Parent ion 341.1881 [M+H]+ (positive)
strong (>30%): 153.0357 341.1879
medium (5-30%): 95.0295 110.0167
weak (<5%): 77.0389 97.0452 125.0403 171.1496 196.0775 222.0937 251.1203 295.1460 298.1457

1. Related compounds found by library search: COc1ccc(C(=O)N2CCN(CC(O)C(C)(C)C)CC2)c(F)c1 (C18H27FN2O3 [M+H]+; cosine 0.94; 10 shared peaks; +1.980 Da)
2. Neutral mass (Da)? 340.1798
3. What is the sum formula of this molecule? C17H25FN2O4
4. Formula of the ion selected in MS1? C17H26FN2O4+
5. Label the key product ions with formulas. 153.0357 C8H6FO2+, 110.0167 C6H3FO+, 95.0295 C6H4F+
6. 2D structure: OC(COCC)CN1CCN(C(=O)c2ccc(OC)cc2F)CC1
7. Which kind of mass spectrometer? Bruker timsTOF Pro 2
8. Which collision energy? 20/40/60 eV combined
9. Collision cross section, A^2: 183.9
